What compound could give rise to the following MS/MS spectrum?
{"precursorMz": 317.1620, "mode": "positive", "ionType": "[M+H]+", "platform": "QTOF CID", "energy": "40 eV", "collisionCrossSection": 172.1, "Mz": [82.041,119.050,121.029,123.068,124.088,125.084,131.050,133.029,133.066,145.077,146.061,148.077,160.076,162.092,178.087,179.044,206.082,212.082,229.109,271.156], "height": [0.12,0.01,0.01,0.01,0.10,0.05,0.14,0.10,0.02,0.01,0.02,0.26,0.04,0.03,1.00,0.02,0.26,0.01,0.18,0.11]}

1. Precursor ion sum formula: C16H21N4O3+
2. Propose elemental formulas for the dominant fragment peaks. 206.082 C11H12NO3+, 178.087 C10H12NO2+, 148.077 C9H10NO+
3. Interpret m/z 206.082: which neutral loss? C5H9N3
4. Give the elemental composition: C16H20N4O3
5. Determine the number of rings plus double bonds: 9
6. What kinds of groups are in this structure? carboxylic acid; tertiary amine; benzene ring
7. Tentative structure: CC(C)n1ncnc1CN1CCOc2ccccc2C1C(=O)O
